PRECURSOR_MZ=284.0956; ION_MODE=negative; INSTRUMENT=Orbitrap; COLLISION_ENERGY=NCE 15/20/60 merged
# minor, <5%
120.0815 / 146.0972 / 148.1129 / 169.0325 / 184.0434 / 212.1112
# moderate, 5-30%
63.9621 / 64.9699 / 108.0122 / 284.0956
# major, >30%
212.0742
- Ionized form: [M-H]-
- Formula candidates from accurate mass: C6H14ClF2N9 (0.0 ppm), C8H20ClN5O2S (+0.9 ppm), C14H12FN5O (+1.0 ppm), C10H17F2NO6 (+1.7 ppm), C13H19NO4S (-2.1 ppm); 11 CHNOPSFCl formulas within 5 ppm
- Provide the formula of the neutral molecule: C13H19NO4S
- Annotated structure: C(=O)(O)CCN(CC)S(=O)(=O)c1ccc(C)c(C)c1
